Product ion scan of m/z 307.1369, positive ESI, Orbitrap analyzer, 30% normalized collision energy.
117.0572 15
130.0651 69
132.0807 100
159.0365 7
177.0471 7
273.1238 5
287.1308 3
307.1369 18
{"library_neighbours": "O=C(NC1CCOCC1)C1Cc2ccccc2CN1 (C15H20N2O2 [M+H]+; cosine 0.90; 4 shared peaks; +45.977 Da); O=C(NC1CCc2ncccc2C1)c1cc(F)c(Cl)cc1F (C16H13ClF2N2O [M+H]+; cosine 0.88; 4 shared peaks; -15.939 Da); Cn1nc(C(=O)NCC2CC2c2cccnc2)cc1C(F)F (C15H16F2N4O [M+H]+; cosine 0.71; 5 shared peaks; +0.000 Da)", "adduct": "[M+H]+", "formula": "C15H16F2N4O", "fragments": "159.0365 C6H5F2N2O+; 132.0807 C9H10N+; 130.0651 C9H8N+", "rdbe": "9", "smiles": "Cn1nc(C(=O)NC(c2cccnc2)C2CC2)cc1C(F)F"}
